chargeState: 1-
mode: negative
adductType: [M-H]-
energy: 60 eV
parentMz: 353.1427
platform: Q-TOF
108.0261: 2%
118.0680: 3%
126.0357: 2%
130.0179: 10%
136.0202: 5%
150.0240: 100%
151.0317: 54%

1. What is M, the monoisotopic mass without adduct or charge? 354.1492
2. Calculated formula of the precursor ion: C19H18FN4O2-
3. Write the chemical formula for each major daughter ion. 151.0317 C7H4FN2O-, 150.0240 C7H3FN2O-, 136.0202 C7H3FNO-
4. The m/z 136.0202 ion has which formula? C7H3FNO-
5. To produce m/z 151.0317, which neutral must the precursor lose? C12H14N2O
6. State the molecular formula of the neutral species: C19H19FN4O2
7. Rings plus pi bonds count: 12
8. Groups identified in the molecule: lactam, aniline nitrogen, benzene ring, pyridine, aryl fluoride
9. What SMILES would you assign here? C1(=O)CC(CNc2nc3cc(F)ccc3o2)C(c2cccnc2)N1CC
10. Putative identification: (4S,5R)-1-ethyl-4-{[(5-fluoro-1,3-benzoxazol-2-yl)amino]methyl}-5-(pyridin-3-yl)pyrrolidin-2-one
